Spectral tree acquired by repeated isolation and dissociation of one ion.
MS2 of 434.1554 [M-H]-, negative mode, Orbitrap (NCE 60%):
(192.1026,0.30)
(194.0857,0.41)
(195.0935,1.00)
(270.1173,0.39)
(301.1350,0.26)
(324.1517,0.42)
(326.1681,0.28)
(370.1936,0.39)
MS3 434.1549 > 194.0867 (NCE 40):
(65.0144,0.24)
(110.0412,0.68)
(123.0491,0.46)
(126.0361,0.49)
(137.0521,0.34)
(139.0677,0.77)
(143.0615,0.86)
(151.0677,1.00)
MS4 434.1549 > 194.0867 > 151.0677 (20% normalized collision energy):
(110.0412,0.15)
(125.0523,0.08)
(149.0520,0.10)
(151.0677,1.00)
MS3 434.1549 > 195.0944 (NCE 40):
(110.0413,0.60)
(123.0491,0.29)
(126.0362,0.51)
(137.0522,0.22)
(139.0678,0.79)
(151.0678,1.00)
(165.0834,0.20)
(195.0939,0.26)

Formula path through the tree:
C21H25FN3O4S- -(C11H13NO3S)-> C10H12FN2O-
1. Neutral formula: C21H26FN3O4S
2. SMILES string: CCN(CC)C(=O)c1ccc(S(=O)(=O)Nc2cc(F)cc(N3CCOCC3)c2)cc1
